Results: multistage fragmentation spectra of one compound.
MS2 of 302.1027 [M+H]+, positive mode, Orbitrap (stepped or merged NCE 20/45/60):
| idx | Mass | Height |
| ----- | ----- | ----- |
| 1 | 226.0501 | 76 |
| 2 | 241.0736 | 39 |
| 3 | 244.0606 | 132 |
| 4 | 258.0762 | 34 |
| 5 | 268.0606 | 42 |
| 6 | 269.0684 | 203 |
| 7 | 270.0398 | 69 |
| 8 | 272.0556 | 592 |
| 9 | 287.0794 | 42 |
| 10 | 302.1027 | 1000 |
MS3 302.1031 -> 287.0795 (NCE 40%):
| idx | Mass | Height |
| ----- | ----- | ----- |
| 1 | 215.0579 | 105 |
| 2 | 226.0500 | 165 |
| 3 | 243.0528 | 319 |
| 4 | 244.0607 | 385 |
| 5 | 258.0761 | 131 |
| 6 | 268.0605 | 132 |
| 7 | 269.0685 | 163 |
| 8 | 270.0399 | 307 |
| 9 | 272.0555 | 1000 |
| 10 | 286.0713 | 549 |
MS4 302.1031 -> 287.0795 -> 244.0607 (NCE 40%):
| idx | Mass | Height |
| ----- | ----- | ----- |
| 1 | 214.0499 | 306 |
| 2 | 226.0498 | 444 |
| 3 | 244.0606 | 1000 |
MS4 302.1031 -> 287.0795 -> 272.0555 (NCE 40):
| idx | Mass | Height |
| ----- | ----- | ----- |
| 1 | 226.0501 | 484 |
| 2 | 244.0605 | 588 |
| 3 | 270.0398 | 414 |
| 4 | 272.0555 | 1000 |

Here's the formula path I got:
C16H16NO5+ -(CH3)-> C15H13NO5+ -(C2H3O)-> C13H10NO4+
C16H16NO5+ -(CH3)-> C15H13NO5+ -(CH3)-> C14H10NO5+
Which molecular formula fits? C16H15NO5. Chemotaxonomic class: Quinolines and derivatives / Benzoquinolines. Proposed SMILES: COc1cc2c(c(O)c1OC)c(=O)c1cccc(O)c1n2C. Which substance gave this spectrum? 1,5-dihydroxy-2,3-dimethoxy-10-methyl-9-acridone. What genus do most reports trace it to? Glycosmis.
